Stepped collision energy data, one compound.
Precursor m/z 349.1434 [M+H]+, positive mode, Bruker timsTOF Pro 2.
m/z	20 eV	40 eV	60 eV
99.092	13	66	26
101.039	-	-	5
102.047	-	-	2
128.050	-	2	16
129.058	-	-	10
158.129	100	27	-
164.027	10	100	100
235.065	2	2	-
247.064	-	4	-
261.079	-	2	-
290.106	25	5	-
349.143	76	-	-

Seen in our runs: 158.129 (C7H16N3O+) tops the low-energy scan, 164.027 (C9H7ClN+) tops the high-energy scan.
FORMULA	C17H21ClN4O2
SMILES	CNC(=O)CN1CCN(C(=O)Cc2c[nH]c3ccc(Cl)cc23)CC1
